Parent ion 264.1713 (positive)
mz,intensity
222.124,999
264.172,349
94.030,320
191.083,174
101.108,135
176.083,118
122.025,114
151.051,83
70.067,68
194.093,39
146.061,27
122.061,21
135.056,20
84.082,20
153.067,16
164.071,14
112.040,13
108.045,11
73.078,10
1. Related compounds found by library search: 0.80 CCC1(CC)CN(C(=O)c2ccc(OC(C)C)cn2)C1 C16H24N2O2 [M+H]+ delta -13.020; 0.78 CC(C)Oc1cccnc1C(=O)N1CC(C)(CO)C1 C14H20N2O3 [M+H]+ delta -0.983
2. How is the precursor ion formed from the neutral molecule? [M+H]+
3. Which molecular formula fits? C14H21N3O2
4. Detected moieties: amide, secondary amine, pyridine, pyrrolidine
5. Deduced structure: CC(C)Oc1cccnc1C(=O)N(C)C1CCNC1
6. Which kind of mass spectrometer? Bruker timsTOF Pro 2
7. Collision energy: stepped 20/40/60 eV
8. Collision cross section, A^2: 163.3
